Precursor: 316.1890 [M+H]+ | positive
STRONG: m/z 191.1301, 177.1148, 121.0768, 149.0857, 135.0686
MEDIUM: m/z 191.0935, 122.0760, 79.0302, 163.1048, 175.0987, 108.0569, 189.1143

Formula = C15H21N7O
Fragments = 191.1301 C10H15N4+, 177.1148 C9H13N4+, 135.0686 C6H7N4+
Rdbe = 9
Smiles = Cc1n[nH]c(C2CN(c3cc(N4CCCC4)ncn3)CCO2)n1
Instrument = Bruker timsTOF Pro 2
Collision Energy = 60 eV
Ccs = 174.7
